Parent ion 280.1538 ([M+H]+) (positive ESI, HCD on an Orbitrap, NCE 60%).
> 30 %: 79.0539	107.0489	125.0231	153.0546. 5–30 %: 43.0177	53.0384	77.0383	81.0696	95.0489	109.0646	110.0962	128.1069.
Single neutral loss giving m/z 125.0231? C9H17NO. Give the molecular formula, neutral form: C15H21NO4. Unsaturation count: 6. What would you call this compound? rac-4-{[(3aR,7aR)-octahydrofuro[3,2-b]pyridin-4-yl]methyl}-5-ethylfuran-2-carboxylic acid. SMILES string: CCc1oc(C(=O)O)cc1CN1CCCC2OCCC21.
